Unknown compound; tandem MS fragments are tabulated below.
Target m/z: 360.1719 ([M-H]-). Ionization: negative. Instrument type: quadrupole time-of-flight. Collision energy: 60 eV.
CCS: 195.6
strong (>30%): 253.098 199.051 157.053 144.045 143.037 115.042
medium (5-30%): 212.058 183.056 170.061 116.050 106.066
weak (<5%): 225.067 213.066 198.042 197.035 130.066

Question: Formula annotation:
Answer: C22H23N3O2
Question: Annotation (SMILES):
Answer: Cc1ccccc1NC1CCN(C(=O)c2cc(=O)c3ccccc3[nH]2)CC1
Question: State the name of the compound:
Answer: 2-{4-[(2-methylphenyl)amino]piperidine-1-carbonyl}-1,4-dihydroquinolin-4-one
